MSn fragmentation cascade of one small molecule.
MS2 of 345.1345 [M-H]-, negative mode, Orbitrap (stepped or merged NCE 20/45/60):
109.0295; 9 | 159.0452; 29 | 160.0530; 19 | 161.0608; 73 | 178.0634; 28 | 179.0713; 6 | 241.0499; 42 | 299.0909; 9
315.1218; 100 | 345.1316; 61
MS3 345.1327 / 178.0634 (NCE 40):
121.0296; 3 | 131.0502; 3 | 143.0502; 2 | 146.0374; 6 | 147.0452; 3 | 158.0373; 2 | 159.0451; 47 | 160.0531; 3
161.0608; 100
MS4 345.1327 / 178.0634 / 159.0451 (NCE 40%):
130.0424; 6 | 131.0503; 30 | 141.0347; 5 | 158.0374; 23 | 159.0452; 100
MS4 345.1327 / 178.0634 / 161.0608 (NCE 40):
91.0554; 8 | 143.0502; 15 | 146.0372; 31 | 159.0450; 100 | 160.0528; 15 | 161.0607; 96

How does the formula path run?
C19H21O6-, minus C9H11O3 gives C10H10O3-, minus H3O gives C10H7O2-
C19H21O6-, minus C9H11O3 gives C10H10O3-, minus HO gives C10H9O2-
Question: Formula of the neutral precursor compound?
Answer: C19H22O6
Question: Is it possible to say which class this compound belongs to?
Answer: Furanoid lignans / Tetrahydrofuran lignans
Question: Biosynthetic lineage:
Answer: Shikimates and Phenylpropanoids > Lignans
Question: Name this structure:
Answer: Taxiresinol
Question: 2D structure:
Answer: c1cc(CC2COC(c3ccc(O)c(O)c3)C2CO)cc(OC)c1O
